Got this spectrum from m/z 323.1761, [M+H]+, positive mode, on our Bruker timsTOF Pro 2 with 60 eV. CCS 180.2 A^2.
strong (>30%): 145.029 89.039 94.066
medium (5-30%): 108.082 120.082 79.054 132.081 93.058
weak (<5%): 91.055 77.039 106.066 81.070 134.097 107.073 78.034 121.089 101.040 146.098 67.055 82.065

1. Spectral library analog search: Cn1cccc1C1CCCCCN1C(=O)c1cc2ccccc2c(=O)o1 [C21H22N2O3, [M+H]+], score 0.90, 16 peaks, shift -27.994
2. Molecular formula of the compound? C20H22N2O2
3. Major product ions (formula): 145.029 C9H5O2+; 120.082 C8H10N+; 108.082 C7H10N+; 94.066 C6H8N+; 89.039 C7H5+
4. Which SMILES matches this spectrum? Cn1cccc1C1CCCCCN1C(=O)c1cc2ccccc2o1
5. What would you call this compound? 1-(1-benzofuran-2-carbonyl)-2-(1-methyl-1H-pyrrol-2-yl)azepane
